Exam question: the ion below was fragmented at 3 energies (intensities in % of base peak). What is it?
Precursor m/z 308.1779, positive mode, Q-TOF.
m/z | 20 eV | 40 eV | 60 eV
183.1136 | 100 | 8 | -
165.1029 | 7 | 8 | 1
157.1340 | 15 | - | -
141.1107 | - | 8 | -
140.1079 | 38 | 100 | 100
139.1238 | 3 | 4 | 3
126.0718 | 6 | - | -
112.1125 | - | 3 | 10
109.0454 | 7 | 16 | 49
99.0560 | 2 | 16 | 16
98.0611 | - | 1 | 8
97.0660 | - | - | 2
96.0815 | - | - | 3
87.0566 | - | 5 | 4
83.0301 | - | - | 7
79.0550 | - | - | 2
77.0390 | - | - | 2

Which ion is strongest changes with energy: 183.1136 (C9H15N2O2+) at the low end, 140.1079 (C8H14NO+) at the high end.
ADDUCT	[M+H]+
FORMULA	C16H22FN3O2
SMILES	O=C(NCCN1CCCCCC1=O)NCc1ccc(F)cc1
